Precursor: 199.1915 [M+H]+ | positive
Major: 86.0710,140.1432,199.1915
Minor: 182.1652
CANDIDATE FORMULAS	C10H22N4 (-1.1 ppm)
FORMULA	C10H22N4
FRAGMENTS	140.1432 C9H18N+, 86.0710 C3H8N3+
CLASS	Guanidines
GROUPS	tertiary amine, guanidine, long alkyl chain
NAME	guanethidine sulfate
SMILES	NC(N)=NCCN1CCCCCCC1
INSTRUMENT	Orbitrap ID-X
COLLISION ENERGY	20% (normalized)
